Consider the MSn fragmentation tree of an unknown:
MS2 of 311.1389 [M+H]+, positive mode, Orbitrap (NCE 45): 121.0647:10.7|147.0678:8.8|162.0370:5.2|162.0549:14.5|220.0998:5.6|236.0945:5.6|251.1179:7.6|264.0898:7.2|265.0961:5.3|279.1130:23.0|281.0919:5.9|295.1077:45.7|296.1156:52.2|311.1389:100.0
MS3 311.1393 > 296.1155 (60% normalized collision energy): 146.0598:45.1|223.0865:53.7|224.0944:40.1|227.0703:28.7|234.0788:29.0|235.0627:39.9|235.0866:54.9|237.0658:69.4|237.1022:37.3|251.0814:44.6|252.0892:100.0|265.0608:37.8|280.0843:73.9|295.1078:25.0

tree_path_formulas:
C18H19N2O3+ -(CH3)-> C17H16N2O3+
Q: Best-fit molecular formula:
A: C18H18N2O3
Q: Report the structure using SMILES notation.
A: COc1ccc(-c2n[nH]c(C)c2-c2ccccc2OC)c(O)c1
Q: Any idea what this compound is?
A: 5-methoxy-2-[4-(2-methoxyphenyl)-5-methyl-1H-pyrazol-3-yl]phenol
